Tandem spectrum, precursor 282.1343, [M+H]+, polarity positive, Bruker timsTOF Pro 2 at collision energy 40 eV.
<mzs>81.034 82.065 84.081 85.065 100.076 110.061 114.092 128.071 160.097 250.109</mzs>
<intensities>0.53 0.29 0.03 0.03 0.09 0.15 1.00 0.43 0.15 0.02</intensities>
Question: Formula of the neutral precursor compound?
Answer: C14H19NO5
Question: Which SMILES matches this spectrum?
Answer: N1(C(=O)CCc2ccco2)CCCC1(COC)C(=O)O
